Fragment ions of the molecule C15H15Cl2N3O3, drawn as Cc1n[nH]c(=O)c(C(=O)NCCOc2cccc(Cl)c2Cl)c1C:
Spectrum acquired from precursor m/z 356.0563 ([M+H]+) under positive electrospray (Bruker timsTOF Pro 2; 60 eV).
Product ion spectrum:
Big peaks [30-100%]: 150.068; 151.051 [C7H7N2O2+]; 89.040
Mid-size peaks [5-30%]: 125.016 [C7H6Cl+]; 95.050; 154.018; 105.046; 153.012 [C8H6ClO+]; 123.056 [C6H7N2O+]; 94.042; 77.039 [C6H5+]; 80.050
